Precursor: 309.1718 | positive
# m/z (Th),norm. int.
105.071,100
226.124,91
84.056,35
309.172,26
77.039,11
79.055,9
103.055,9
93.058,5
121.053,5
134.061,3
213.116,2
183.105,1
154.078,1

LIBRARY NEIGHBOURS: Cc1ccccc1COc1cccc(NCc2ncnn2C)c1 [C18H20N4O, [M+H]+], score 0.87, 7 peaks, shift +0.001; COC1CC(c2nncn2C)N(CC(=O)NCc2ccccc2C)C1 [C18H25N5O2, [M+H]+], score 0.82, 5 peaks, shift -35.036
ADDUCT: [M+H]+
CANDIDATE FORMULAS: C18H20N4O (+2.6 ppm), C8H21FN10S (-3.3 ppm), C17H24O5 (+7.0 ppm), C15H26F2O2S (+7.7 ppm), C15H24N4OS (-8.3 ppm); 24 CHNOPSFCl formulas within 10 ppm
FORMULA: C18H20N4O
PRECURSOR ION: C18H21N4O+
FRAGMENTS: 226.124 C15H16NO+, 105.071 C8H9+, 84.056 C3H6N3+, 79.055 C6H7+, 77.039 C6H5+
GROUPS: aniline nitrogen, benzene ring
SMILES: Cc1cccc(COc2cccc(NCc3ncnn3C)c2)c1
INSTRUMENT: Bruker timsTOF Pro 2
COLLISION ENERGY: 20/40/60 eV combined
CCS: 167.3
